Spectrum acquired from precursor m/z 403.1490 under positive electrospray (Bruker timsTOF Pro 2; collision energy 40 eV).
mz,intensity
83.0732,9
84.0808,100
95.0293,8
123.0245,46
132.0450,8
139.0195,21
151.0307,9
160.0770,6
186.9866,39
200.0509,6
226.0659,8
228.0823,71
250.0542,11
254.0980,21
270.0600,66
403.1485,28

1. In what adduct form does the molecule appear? [M+H]+
2. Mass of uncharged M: 402.1413
3. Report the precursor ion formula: C21H24FN2O3S+
4. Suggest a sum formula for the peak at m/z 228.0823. C14H11FNO+
5. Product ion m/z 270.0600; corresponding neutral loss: C9H11N
6. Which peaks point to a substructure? 84.0808 = tetrahydropyridinium (piperidine type)
7. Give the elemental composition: C21H23FN2O3S
8. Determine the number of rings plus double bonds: 11
9. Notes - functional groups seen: amide; sulfonamide; benzene ring; piperidine; aryl fluoride
10. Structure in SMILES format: O=C(c1ccc(F)c(S(=O)(=O)N2CCCCC2)c1)N1CCCc2ccccc21
